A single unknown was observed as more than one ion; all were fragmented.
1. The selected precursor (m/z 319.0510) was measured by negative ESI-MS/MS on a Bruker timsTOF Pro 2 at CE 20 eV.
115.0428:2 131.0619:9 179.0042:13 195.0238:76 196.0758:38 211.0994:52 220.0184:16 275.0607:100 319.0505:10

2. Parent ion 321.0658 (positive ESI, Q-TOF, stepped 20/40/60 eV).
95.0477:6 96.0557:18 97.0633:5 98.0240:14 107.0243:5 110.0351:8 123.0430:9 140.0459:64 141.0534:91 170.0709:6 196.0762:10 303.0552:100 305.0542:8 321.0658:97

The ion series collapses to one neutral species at 320.0583 from 319.0510 as [M-H]-, 320.0585 from 321.0658 as [M+H]+.
Q: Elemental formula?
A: C13H12N4O4S
Q: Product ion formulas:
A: from the [M-H]- precursor, 275.0607 C12H11N4O2S-, 195.0238 C8H7N2O2S-
Q: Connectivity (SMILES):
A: Cc1cccc(S(=O)(=O)Nc2cc(C(=O)O)n(C)n2)c1C#N
